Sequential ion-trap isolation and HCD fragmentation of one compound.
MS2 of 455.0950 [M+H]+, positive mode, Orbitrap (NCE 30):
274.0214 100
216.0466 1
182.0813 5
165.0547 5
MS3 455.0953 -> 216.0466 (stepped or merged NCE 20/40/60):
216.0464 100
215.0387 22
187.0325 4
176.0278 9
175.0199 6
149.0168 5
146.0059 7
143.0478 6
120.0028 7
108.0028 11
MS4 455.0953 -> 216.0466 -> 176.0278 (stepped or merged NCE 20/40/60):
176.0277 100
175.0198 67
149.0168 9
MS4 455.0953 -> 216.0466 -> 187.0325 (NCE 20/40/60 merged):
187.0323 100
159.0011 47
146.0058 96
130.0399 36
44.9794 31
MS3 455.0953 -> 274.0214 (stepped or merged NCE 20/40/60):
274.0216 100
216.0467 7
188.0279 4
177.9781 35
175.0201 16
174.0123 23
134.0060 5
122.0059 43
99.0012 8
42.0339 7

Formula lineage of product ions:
C20H19N6O3S2+ -(C9H11NO3)-> C11H8N5S2+
Formula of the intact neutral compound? C20H18N6O3S2. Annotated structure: COc1cccc(OC)c1C(=O)NC(=S)Nc1cccc(-c2nn3c(C)nnc3s2)c1. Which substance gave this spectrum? 2,6-dimethoxy-N-{[3-(3-methyl[1,2,4]triazolo[3,4-b][1,3,4]thiadiazol-6-yl)phenyl]carbamothioyl}benzamide.
